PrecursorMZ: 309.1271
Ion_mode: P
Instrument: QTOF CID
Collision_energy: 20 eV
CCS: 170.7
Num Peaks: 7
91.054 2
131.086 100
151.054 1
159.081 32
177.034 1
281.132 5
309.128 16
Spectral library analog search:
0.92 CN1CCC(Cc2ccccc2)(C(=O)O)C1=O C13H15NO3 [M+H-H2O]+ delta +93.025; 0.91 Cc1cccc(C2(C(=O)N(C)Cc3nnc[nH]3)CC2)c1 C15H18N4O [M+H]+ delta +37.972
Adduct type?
[M+H]+
Empirical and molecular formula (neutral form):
C15H20N2O3S
Enter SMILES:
Cc1cccc(C2(C(=O)N3CCC(S(N)(=O)=O)C3)CC2)c1
